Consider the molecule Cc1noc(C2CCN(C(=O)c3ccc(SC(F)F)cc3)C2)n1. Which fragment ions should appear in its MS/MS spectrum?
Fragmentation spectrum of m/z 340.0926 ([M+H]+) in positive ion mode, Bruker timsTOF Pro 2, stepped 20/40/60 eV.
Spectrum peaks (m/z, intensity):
tall (over 30%)	137.0066 187.0030
medium (5 to 30%)	109.0116 109.0459 135.9986 139.0023 188.9985 340.0927
